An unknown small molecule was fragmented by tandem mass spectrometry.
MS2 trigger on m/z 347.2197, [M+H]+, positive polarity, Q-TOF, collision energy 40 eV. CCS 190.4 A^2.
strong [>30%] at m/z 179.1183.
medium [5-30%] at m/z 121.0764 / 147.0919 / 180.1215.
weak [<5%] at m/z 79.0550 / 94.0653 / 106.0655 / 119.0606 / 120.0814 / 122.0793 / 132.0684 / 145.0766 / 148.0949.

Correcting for [M+H]+, the parent compound comes out at 347.2197 - 1.0073 = 346.2124 Da.
Candidates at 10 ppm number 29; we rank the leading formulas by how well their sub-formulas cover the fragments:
C17H26N6O2 +2.0 ppm, 93%
C14H27FN6O3 -1.3 ppm, 82%
C15H31N4O3P -2.8 ppm, 82%
Result: C17H26N6O2 explains the most MS/MS signal at +2.0 ppm, RDBE 8.
Reading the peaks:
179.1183 C10H15N2O+, loss of C7H12N4O
147.0919 C9H11N2+, loss of C8H16N4O2
121.0764 C7H9N2+, loss of C10H18N4O2
Result: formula C17H26N6O2, SMILES COCCn1cc2c(n1)C(NC(=O)c1cn(C(C)(C)C)nn1)CCC2
